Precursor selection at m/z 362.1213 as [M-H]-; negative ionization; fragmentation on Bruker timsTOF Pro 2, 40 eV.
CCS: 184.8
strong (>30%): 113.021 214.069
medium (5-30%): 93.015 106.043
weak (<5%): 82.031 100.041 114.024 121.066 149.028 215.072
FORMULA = C19H19F2NO4
GROUPS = carboxylic acid, amide, methoxy, benzene ring, aryl fluoride
SMILES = COc1ccccc1CC(=O)N(CCC(=O)O)Cc1cccc(F)c1F
NAME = 3-{N-[(2,3-difluorophenyl)methyl]-2-(2-methoxyphenyl)acetamido}propanoic acid
